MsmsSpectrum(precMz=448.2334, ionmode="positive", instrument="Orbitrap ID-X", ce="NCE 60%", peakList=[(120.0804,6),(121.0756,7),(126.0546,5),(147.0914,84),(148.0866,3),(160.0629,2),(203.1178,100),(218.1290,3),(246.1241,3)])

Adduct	[M+H]+
Formula	C25H29N5O3
Smiles	CCC(=O)N1CCc2cc(N3CC(C(=O)N4CCN(c5ccccn5)CC4)CC3=O)ccc21
Name	1-(1-PROPANOYL-2,3-DIHYDRO-1H-INDOL-5-YL)-4-[4-(PYRIDIN-2-YL)PIPERAZINE-1-CARBONYL]PYRROLIDIN-2-ONE
